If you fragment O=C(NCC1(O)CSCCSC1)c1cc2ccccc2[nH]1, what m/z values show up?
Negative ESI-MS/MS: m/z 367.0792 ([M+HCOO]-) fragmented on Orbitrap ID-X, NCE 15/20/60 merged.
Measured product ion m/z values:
moz: [321.074, 197.071, 116.050, 58.996, 215.082, 209.071, 185.071, 159.056, 198.043, 227.082, 213.066, 243.059]
int: [100, 18, 14, 9, 8, 7, 6, 4, 4, 3, 3, 3]
ion: ["C15H17N2O2S2-", "C12H9N2O-", "C8H6N-", "C2H3S-", "C12H11N2O2-", "C13H9N2O-", "C11H9N2O-", "C9H7N2O-", null, "C13H11N2O2-", "C12H9N2O2-", "C13H11N2OS-"]
